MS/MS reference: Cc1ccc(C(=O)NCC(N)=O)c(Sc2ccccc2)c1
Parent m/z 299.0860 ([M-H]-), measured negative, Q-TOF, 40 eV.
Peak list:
166.0334:87  163.0219:14  151.0215:20  150.0550:6  149.0760:3  149.0714:3
148.0230:100  131.0617:25  123.0278:51  109.0115:21  106.0678:3  99.0203:11
92.0511:71
CCS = 167.1
